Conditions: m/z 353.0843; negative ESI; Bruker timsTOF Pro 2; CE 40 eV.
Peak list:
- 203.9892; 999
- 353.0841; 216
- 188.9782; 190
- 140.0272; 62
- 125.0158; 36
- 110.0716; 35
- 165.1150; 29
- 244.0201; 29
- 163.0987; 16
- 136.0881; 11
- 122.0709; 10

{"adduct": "[M-H]-", "neutral_mass": "354.0917", "precursor_ion": "C15H18ClN4O2S-", "fragments": "203.9892 C7H7ClNO2S-; 188.9782 C7H6ClO2S-; 125.0158 C7H6Cl-; 110.0716 C5H8N3-", "formula": "C15H19ClN4O2S", "rdbe": "8", "groups": "sulfonamide, benzene ring, aryl chloride", "smiles": "CCc1nc2n(n1)CC(NS(=O)(=O)c1ccc(C)c(Cl)c1)CC2"}
